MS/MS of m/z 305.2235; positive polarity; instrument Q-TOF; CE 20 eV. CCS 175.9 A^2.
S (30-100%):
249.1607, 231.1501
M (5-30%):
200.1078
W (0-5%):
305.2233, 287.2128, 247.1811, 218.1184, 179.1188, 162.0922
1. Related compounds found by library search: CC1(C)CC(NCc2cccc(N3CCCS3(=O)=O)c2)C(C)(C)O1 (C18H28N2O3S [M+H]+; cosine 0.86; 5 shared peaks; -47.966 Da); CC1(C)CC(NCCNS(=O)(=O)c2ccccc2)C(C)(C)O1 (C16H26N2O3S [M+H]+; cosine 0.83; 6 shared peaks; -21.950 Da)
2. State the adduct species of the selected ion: [M+H]+
3. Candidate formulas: C16H33O3P (-1.7 ppm), C17H33ClO2 (-2.2 ppm), C18H28N2O2 (+3.8 ppm), C13H29ClN6 (+6.6 ppm), C15H32N2O2S (-7.3 ppm); 10 CHNOPSFCl formulas within 10 ppm
4. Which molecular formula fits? C18H28N2O2
5. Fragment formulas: 249.1607 C14H21N2O2+; 231.1501 C14H19N2O+; 200.1078 C13H14NO+
6. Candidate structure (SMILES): CNC(=O)c1cccc(CCNC2CC(C)(C)OC2(C)C)c1
7. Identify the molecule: N-methyl-3-{2-[(2,2,5,5-tetramethyloxolan-3-yl)amino]ethyl}benzamide
